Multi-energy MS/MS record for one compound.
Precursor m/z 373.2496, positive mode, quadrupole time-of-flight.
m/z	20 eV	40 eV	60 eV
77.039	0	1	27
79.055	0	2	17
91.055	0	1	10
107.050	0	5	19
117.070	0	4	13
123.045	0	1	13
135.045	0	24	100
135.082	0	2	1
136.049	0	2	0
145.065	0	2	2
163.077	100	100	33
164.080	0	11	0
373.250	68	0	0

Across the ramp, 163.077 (C10H11O2+) is the base peak at the low end and 135.045 (C8H7O2+) at the high end.
ADDUCT: [M+H]+
FRAGMENTS: 163.077 C10H11O2+; 135.045 C8H7O2+; 123.045 C7H7O2+; 117.070 C9H9+; 107.050 C7H7O+; 91.055 C7H7+; 79.055 C6H7+; 77.039 C6H5+
FORMULA: C22H32N2O3
SMILES: O=C(C1CCCCC1)N1CCC(NCc2cccc3c2OCCCO3)CC1
